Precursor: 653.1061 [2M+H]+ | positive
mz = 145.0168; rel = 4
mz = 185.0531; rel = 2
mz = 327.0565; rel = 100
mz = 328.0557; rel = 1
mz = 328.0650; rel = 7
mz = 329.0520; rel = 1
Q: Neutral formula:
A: C14H15ClN2O3S
Q: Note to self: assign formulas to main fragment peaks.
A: 327.0565 C14H16ClN2O3S+
Q: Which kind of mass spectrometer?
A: Bruker timsTOF Pro 2
Q: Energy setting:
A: 20 eV
Q: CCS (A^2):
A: 229.8
